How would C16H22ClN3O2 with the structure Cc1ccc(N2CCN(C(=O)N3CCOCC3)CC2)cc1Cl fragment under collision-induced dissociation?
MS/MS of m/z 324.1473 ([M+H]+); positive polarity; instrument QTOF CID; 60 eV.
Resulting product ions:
70.029/100% | 146.097/34% | 114.055/24% | 166.043/21% | 131.073/20% | 168.048/17% | 132.081/14% | 152.026/13% | 167.049/12% | 125.016/12% | 130.065/11% | 133.088/10% | 144.081/9% | 118.065/8% | 158.097/7% | 173.108/4%
Collision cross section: 176.9
